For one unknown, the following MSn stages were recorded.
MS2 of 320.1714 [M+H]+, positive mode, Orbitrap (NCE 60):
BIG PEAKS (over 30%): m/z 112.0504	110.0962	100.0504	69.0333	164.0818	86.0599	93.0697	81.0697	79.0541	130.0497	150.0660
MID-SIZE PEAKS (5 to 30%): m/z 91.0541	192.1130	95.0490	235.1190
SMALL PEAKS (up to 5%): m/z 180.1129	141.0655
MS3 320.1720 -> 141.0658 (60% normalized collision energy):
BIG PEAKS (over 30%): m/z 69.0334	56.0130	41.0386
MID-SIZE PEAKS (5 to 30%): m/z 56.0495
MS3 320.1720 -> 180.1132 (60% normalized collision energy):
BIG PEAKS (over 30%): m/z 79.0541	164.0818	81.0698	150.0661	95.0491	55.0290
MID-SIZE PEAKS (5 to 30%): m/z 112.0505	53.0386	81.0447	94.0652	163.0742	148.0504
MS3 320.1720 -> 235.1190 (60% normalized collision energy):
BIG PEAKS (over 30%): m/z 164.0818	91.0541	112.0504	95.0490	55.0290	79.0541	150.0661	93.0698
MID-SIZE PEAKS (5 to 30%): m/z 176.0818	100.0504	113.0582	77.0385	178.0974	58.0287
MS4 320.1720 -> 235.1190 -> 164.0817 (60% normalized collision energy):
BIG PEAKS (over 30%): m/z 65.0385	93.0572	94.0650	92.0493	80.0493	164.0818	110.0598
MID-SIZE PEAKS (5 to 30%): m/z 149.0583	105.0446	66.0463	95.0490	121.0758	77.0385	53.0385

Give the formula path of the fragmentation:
C15H22N5O3+ -(C9H13N3O)-> C6H9N2O2+
C15H22N5O3+ -(C6H8N2O2)-> C9H14N3O+
C15H22N5O3+ -(C4H7NO)-> C11H15N4O2+ -(C3H5NO)-> C8H10N3O+
Formula	C15H21N5O3
Smiles	Cn1c(C2C(C3CC3)CCN2C(=O)N2CCCC2=O)n[nH]c1=O
